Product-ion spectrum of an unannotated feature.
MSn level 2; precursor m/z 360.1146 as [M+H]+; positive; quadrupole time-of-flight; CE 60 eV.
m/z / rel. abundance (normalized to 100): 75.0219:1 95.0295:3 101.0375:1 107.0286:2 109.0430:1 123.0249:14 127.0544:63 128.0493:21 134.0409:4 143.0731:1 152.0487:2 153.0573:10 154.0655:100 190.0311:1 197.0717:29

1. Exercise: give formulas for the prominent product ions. 154.0655 C11H8N+; 153.0573 C11H7N+; 128.0493 C9H6N+
2. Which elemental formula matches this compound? C21H14FN3O2
3. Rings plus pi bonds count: 16
4. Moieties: amide, benzene ring, pyridine, aryl fluoride
5. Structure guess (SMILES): O=C(Nc1ccc(-c2ccccc2)cn1)c1cc(-c2ccccc2F)on1
